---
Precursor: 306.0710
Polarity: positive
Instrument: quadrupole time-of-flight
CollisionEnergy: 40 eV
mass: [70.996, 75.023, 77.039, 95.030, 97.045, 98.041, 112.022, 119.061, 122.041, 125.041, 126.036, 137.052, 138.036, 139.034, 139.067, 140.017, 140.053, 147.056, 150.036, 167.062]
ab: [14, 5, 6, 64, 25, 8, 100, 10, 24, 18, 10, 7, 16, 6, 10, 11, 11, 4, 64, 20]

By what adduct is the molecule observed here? [M+H]+
What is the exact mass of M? 305.0634
Give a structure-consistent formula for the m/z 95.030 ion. C6H4F+
The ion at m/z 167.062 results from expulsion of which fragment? C6H5NOS
Neutral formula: C14H12FN3O2S
Substructure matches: benzene ring, thiazole, aryl fluoride
Resolved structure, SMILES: Cc1nc(Cc2nc(COc3cccc(F)c3)no2)cs1
